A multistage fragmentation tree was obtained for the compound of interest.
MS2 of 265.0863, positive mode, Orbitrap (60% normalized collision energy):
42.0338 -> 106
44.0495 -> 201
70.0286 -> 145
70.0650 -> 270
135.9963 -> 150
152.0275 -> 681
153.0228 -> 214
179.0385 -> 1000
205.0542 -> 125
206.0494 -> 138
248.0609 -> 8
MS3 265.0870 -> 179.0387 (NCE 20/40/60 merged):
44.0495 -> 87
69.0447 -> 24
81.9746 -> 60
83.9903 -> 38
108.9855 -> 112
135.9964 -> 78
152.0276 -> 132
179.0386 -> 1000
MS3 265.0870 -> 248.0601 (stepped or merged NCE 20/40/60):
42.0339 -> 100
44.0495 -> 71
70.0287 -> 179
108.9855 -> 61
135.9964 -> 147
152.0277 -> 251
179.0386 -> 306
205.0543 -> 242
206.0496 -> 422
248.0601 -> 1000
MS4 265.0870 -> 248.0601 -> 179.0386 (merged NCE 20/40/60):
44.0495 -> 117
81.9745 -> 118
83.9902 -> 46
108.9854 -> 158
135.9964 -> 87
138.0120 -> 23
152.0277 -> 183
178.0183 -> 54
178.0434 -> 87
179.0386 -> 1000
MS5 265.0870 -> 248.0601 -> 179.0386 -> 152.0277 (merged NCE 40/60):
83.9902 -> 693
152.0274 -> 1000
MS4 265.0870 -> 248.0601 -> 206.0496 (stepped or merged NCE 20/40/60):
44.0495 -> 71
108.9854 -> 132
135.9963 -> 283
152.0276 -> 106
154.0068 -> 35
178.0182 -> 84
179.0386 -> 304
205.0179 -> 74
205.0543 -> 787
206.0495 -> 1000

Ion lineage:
C10H13N6OS+ -(C3H6N2O)-> C7H7N4S+
C10H13N6OS+ -(H3N)-> C10H10N5OS+ -(C3H3NO)-> C7H7N4S+ -(CHN)-> C6H6N3S+
C10H13N6OS+ -(H3N)-> C10H10N5OS+ -(C2H2O)-> C8H8N5S+
1. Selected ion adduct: [M+H]+
2. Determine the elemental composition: C10H12N6OS
3. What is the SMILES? NC(=O)N1CCN(c2ncnc3scnc23)CC1
